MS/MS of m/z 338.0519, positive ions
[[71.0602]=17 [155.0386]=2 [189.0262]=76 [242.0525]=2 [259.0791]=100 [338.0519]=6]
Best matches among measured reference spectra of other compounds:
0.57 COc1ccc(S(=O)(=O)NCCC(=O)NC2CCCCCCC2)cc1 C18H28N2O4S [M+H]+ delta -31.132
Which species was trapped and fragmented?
[M+H]+
What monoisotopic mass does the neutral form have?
337.0449
Molecular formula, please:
C8H15N7O2S3
For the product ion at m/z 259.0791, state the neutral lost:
HNO2S
Note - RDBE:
5
Please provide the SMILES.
NC(N)=Nc1nc(CSCCC(N)=NS(N)(=O)=O)cs1
What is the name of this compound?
famotidine
MS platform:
Orbitrap ID-X
Which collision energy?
NCE 15%
